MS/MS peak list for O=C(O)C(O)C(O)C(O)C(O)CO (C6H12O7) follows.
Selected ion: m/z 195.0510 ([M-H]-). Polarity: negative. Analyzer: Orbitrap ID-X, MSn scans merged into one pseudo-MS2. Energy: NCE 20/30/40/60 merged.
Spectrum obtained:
**above 30% of base peak** 75.0085	129.0190	195.0506
**5-30%** 57.0343	59.0135	71.0136	85.0292	87.0085	99.0085	177.0397
**below 5%** 72.9925	159.0287
